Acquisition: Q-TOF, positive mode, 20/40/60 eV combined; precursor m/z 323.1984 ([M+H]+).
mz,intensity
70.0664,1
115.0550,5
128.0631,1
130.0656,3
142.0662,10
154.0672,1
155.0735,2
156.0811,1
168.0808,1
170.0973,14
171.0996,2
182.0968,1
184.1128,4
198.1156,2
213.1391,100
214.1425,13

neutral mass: 322.1906
precursor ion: C18H23N6+
fragments: 213.1391 C14H17N2+; 184.1128 C13H14N+; 170.0973 C12H12N+; 142.0662 C10H8N+; 115.0550 C9H7+
diagnostic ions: 130.0656 = indolylmethyl (quinolinium)
formula: C18H22N6
rdbe: 11
groups: tertiary amine, benzene ring, indole, piperidine
smiles: c1ccc2c(C3CCN(Cc4nnnn4C4CC4)CC3)c[nH]c2c1
